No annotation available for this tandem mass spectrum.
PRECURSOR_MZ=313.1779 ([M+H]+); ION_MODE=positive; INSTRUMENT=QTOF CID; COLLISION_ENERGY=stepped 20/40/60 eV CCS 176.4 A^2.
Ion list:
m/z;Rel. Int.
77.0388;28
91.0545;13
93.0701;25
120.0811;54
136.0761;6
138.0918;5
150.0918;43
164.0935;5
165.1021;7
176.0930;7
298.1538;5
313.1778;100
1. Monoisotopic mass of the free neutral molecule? 312.1699
2. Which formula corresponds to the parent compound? C16H20N6O
3. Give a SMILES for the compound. COc1c(C)cnc(CNc2c(C)c(C)nc3ncnn23)c1C
